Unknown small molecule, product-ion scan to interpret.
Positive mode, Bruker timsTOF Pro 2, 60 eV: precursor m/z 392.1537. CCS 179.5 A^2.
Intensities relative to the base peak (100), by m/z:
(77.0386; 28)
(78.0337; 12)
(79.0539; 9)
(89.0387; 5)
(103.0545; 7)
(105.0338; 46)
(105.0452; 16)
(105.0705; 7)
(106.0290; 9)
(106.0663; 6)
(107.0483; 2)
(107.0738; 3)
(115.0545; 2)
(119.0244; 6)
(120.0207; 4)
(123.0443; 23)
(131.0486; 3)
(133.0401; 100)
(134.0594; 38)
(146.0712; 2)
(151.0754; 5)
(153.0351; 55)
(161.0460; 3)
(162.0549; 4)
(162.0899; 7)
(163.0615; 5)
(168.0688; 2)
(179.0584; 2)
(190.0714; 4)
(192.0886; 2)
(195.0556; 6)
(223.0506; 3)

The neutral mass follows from [M+H]+ as 392.1537 - 1.0073 = 391.1464 Da.
Taking C18H19F2N5O3 from the 111 candidates at 10 ppm (+2.1 ppm error, RDBE 11).
Main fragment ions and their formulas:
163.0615 C7H7N4O+, loss of C11H13F2NO2
162.0899 C10H12NO+, loss of C8H8F2N4O2
153.0351 C8H6FO2+, loss of C10H14FN5O
105.0338 C7H5O+, loss of C11H15F2N5O2
103.0545 C8H7+, loss of C10H13F2N5O3
89.0387 C7H5+, loss of C11H15F2N5O3
77.0386 C6H5+, loss of C12H15F2N5O3; phenyl
The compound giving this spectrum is N-{[4-(difluoromethoxy)-3-ethoxyphenyl]methyl}-N,3-dimethyl-3H-[1,2,3]triazolo[4,5-b]pyridine-6-carboxamide, C18H19F2N5O3, SMILES CCOc1cc(CN(C)C(=O)c2cnc3c(c2)nnn3C)ccc1OC(F)F.
